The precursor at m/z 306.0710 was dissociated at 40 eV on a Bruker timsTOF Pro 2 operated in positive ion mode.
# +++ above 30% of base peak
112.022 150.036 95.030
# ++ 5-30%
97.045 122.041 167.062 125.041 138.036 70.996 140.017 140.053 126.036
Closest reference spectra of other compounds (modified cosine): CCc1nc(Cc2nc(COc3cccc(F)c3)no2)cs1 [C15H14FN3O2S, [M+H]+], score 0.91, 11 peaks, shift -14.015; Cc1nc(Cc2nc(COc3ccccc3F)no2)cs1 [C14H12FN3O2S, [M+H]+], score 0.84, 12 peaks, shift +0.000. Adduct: [M+H]+. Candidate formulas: C14H12FN3O2S (+1.0 ppm), C22H8FN (-1.2 ppm), C6H17ClFN7S2 (-7.3 ppm), C6H11ClF3N7O2 (+7.3 ppm), C7H12F4N5O2P (-9.0 ppm); 57 CHNOPSFCl formulas within 10 ppm. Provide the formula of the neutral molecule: C14H12FN3O2S. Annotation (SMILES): Cc1nc(Cc2nc(COc3cccc(F)c3)no2)cs1.
